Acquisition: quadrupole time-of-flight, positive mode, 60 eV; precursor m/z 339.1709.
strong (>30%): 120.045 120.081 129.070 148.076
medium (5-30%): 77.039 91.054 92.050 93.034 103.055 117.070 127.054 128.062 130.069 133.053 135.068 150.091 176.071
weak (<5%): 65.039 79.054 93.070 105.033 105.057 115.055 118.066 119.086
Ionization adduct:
[M+H]+
Formula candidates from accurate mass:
C20H22N2O3 (+1.7 ppm), C10H20F6N6 (-5.1 ppm), C20H25ClF2 (+6.9 ppm); 44 CHNOPSFCl formulas within 10 ppm
Give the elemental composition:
C20H22N2O3
Which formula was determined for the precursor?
C20H23N2O3+
Predicted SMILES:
CN1CCOc2ccc(C(=O)NC3c4ccccc4CCC3O)cc21
